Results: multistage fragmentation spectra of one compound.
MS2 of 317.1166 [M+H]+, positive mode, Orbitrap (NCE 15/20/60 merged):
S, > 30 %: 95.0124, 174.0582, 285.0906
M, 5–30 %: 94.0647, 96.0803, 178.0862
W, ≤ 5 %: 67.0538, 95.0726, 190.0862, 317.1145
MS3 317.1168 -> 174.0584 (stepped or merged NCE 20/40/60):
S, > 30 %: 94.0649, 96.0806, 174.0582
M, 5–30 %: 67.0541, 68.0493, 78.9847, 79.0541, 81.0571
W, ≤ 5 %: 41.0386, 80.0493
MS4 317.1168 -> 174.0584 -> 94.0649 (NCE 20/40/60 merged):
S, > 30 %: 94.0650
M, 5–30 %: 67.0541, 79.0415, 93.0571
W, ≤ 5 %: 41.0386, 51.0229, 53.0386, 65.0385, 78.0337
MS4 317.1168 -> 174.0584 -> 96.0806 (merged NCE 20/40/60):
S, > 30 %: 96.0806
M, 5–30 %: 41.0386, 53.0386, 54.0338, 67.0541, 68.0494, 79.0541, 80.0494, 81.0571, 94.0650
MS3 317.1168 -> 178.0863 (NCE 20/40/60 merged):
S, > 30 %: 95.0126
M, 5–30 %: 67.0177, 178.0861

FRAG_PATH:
C13H21N2O5S+ -(C6H9NO3)-> C7H12NO2S+ -(CH4O2S)-> C6H8N+
C13H21N2O5S+ -(C6H9NO3)-> C7H12NO2S+ -(CH2O2S)-> C6H10N+
C13H21N2O5S+ -(C3H9NO3S)-> C10H12NO2+
1. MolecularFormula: C13H20N2O5S
2. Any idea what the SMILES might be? COC1(CNC(=O)c2ccoc2)CCN(S(C)(=O)=O)CC1
